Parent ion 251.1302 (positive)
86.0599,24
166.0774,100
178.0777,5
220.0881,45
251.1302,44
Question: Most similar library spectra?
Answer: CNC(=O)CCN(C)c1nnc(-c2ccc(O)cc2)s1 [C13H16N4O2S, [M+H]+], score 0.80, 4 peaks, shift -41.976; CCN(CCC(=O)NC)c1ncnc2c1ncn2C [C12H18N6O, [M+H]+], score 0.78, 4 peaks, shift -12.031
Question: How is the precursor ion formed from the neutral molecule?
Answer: [M+H]+
Question: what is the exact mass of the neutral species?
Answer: 250.1230
Question: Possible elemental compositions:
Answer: C12H15FN4O (-0.3 ppm), C12H23FS2 (+1.6 ppm), C11H22O4S (-3.8 ppm), C15H14N4 (+4.3 ppm), C9H16F2N4O2 (-4.8 ppm); 7 CHNOPSFCl formulas within 5 ppm
Question: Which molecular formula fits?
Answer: C12H15FN4O
Question: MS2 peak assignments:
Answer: 220.0881 C11H11FN3O+, 178.0777 C9H9FN3+, 166.0774 C8H9FN3+, 86.0599 C4H8NO+
Question: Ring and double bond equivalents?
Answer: 7
Question: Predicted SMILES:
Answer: C(CC(=O)NC)Nc1nc2ccc(F)cc2n1C
Question: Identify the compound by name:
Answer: 3-[(6-fluoro-1-methyl-1H-1,3-benzodiazol-2-yl)amino]-N-methylpropanamide
Question: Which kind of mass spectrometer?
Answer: Orbitrap ID-X
Question: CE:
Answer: 20% (normalized)
